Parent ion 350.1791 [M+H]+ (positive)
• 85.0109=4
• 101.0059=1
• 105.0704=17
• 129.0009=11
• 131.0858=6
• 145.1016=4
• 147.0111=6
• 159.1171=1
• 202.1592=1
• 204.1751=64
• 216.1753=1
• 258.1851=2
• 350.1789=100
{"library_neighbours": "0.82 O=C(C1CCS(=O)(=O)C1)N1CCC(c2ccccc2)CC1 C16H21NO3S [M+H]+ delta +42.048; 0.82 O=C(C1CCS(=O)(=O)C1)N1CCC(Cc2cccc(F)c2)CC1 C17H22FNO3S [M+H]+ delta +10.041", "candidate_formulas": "C19H27NO3S (+1.9 ppm), C14H22F3N5O2 (-2.1 ppm), C11H23N7O6 (+2.4 ppm), C9H25F2N7O3S (+3.0 ppm), C15H23N7OS (+9.6 ppm); 39 CHNOPSFCl formulas within 10 ppm", "formula": "C19H27NO3S", "fragments": "204.1751 C14H22N+, 147.0111 C5H7O3S+, 131.0858 C10H11+, 129.0009 C5H5O2S+, 105.0704 C8H9+", "smiles": "Cc1ccc(CCC2CCN(C(=O)C3CCS(=O)(=O)C3)CC2)cc1", "name": "3-{4-[2-(4-methylphenyl)ethyl]piperidine-1-carbonyl}-1lambda6-thiolane-1,1-dione", "instrument": "Bruker timsTOF Pro 2", "collision_energy": "stepped 20/40/60 eV", "ccs": "190.3"}
